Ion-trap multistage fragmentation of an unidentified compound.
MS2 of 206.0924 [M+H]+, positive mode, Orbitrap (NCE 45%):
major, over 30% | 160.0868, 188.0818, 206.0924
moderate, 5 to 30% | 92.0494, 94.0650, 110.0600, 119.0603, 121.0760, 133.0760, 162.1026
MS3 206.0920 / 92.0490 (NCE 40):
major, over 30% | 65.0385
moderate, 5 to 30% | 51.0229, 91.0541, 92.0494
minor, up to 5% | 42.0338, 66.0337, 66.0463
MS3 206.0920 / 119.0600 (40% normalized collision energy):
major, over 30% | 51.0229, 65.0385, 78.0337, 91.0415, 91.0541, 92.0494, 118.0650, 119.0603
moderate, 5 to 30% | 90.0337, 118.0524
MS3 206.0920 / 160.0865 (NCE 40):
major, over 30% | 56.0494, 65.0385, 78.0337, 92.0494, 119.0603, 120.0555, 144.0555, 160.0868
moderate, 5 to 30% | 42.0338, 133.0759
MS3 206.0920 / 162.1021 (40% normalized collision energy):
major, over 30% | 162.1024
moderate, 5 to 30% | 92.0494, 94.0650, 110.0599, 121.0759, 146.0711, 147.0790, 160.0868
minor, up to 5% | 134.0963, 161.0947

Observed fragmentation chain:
C10H12N3O2+, minus CH2O2 gives C9H10N3+
C10H12N3O2+, minus CO2 gives C9H12N3+
Suggest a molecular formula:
C10H11N3O2
Tentative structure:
Cc1nc2c(cc1C(=O)O)c(C)nn2C
Substance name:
1,3,6-trimethyl-1H-pyrazolo[3,4-b]pyridine-5-carboxylic acid
